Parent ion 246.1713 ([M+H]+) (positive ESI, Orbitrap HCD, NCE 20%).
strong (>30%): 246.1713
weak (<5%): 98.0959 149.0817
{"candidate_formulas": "C13H19N5 (-0.1 ppm), C10H20FN5O (-4.8 ppm)", "formula": "C13H19N5", "fragments": "149.0817 C7H9N4+, 98.0959 C6H12N+", "smiles": "CC1CCNCC1N(C)c1ncnc2[nH]ccc12"}
